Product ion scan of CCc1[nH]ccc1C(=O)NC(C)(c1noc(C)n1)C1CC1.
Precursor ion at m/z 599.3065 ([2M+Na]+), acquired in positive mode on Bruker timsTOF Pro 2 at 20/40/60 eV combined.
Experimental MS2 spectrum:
mz,intensity
311.148,999
227.115,34
122.061,164
